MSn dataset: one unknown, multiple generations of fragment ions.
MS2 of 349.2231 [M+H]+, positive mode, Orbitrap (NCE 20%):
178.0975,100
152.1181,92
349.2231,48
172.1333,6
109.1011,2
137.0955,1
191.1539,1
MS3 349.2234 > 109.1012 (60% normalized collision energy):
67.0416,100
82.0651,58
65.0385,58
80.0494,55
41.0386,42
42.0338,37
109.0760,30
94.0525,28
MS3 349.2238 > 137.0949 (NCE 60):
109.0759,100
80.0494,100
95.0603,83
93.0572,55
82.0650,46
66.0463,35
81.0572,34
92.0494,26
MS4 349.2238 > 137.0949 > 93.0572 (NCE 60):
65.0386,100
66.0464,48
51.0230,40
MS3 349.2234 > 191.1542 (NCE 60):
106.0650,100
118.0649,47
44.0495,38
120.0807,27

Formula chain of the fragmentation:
C18H29N4O3+ -(C10H16N4O3)-> C8H13+
C18H29N4O3+ -(C11H18NO3)-> C7H11N3+ -(CH4N2)-> C6H7N+
What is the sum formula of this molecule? C18H28N4O3
2D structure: Cc1ccc(NC(=O)NC(C)C2CC(C(=O)O)C2(C)C)c(N(C)C)n1
